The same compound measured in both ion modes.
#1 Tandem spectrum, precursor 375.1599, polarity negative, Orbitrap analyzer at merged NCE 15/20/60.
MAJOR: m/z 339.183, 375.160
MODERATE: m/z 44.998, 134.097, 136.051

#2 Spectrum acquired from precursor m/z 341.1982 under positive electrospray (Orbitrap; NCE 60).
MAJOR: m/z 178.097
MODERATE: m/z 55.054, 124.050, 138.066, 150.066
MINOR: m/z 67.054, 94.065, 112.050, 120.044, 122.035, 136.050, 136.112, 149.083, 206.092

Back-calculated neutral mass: 340.1905 from 375.1599 as [M+Cl]-, 340.1909 from 341.1982 as [M+H]+.
Formula: C19H24N4O2
Fragments: from the [M+H]+ precursor, 178.097 C9H12N3O+, 150.066 C7H8N3O+, 138.066 C6H8N3O+, 124.050 C5H6N3O+, 55.054 C4H7+
Smiles: CC(C)c1cccc(NC(=O)C2CCCN(c3cn[nH]c(=O)c3)C2)c1
Name: 1-(6-OXO-1,6-DIHYDROPYRIDAZIN-4-YL)-N-[3-(PROPAN-2-YL)PHENYL]PIPERIDINE-3-CARBOXAMIDE
